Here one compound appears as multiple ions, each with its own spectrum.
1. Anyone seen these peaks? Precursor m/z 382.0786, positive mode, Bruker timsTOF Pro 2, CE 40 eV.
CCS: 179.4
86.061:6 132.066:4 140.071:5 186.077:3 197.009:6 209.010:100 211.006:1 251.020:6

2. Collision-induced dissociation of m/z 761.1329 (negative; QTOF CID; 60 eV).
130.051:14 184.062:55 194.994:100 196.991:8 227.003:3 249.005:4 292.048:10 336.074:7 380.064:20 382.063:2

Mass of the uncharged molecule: 381.0713 from 382.0786 as [M+H]+; 381.0701 from 761.1329 as [2M-H]-.
1. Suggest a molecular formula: C14H15ClF3N3O4
2. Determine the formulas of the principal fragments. from the [M+H]+ precursor, 251.020 C9H7ClF3N2O+, 209.010 C7H5ClF3N2+, 197.009 C6H5ClF3N2+, 132.066 C5H10NO3+, 86.061 C4H8NO+
3. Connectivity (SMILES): O=C(O)C1CN(C(=O)CCNc2ncc(C(F)(F)F)cc2Cl)CCO1
4. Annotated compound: 4-(3-{[3-chloro-5-(trifluoromethyl)pyridin-2-yl]amino}propanoyl)morpholine-2-carboxylic acid
